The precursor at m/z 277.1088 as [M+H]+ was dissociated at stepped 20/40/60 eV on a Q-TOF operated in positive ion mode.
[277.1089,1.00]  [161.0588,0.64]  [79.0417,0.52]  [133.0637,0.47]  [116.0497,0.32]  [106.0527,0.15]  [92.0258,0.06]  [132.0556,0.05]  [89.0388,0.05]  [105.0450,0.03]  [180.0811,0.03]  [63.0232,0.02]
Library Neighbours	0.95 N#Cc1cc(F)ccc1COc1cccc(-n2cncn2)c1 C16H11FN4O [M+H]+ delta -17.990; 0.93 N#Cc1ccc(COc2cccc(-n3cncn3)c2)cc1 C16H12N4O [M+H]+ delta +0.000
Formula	C16H12N4O
Fragments	161.0588 C8H7N3O+, 132.0556 C7H6N3+, 116.0497 C8H6N+
Smiles	N#Cc1ccccc1COc1cccc(-n2cncn2)c1
Name	2-{[3-(1H-1,2,4-triazol-1-yl)phenoxy]methyl}benzonitrile
